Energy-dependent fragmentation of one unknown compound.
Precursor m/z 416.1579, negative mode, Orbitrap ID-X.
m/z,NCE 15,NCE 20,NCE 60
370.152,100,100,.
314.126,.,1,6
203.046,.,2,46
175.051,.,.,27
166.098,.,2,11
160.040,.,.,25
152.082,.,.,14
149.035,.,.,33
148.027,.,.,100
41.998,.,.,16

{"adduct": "[M+HCOO]-", "fragments": "370.152 C18H20N5O4-; 203.046 C10H7N2O3-; 175.051 C9H7N2O2-; 166.098 C8H12N3O-; 160.040 C9H6NO2-; 152.082 C7H10N3O-; 149.035 C7H5N2O2-; 41.998 CNO-", "formula": "C18H21N5O4", "smiles": "Cc1noc(C2CCN(C(=O)Nc3ccc4c(c3)NC(=O)C(C)O4)CC2)n1"}
